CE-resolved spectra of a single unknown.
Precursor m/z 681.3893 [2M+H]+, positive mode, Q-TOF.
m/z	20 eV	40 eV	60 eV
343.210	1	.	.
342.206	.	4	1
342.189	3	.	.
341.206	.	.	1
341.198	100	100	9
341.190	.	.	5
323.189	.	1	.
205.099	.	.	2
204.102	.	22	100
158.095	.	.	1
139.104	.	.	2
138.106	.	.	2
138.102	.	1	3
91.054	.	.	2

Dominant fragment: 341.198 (C19H25N4O2+) at low energy, 204.102 (C12H14NO2+) at high energy.
{"fragments": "341.198 C19H25N4O2+; 204.102 C12H14NO2+", "formula": "C19H24N4O2", "smiles": "O=C(O)C1CN(Cc2nnc3n2CCCCC3)CC1c1ccccc1"}
